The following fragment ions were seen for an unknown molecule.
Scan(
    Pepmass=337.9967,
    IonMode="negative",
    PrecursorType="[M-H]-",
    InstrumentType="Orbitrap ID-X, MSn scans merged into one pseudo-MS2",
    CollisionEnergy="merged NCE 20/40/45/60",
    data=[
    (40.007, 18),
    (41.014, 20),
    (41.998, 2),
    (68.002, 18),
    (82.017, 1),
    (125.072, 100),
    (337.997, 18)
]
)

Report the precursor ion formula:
C13H13BrN3OS-
Molecular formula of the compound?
C13H14BrN3OS
Key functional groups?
amide; benzene ring; aryl bromide
Best-matching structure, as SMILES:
CC(C)CC(=O)Nc1nc(-c2ccc(Br)cc2)ns1
